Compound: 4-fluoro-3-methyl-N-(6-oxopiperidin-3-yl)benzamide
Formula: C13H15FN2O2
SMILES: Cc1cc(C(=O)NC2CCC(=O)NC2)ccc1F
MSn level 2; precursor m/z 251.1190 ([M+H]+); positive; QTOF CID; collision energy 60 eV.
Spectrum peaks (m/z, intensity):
strong (>30%): 83.030 109.046 [C7H6F+]
medium (5-30%): 137.041 [C8H6FO+]
weak (<5%): 89.039 137.051
CCS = 161.7
